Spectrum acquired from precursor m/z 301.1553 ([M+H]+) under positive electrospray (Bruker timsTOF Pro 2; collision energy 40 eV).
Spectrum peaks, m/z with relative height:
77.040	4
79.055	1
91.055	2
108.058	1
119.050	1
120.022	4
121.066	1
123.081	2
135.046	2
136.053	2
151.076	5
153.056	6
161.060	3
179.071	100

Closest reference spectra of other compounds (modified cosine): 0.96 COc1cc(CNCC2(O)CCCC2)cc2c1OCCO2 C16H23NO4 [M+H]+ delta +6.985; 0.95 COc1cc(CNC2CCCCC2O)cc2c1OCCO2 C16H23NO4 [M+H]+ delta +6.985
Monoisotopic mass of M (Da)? 300.1474
Possible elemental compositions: C10H20N8OS (-0.2 ppm), C17H20N2O3 (+2.1 ppm), C15H17FN6 (-6.2 ppm), C14H24N2O3S (-9.1 ppm); 33 CHNOPSFCl formulas within 10 ppm
Based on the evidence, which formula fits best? C17H20N2O3
Write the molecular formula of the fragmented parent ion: C17H21N2O3+
Determine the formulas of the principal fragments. 179.071 C10H11O3+, 153.056 C8H9O3+, 151.076 C9H11O2+
Any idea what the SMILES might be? COc1cc(CNC(C)c2cccnc2)cc2c1OCCO2
